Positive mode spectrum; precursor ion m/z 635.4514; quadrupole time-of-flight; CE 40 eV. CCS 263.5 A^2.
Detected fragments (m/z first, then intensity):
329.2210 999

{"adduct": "[2M+Na]+", "formula": "C18H30N2O2"}
